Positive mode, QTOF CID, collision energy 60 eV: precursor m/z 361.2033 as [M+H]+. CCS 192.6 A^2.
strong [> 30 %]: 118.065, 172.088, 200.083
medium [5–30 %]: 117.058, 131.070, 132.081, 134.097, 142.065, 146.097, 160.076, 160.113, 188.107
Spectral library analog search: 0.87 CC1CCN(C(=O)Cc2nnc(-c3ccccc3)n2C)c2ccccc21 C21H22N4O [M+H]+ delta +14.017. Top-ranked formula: C22H24N4O. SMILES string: CCc1cccc2c1N(C(=O)Cc1nnc(-c3ccccc3)n1C)CCC2.
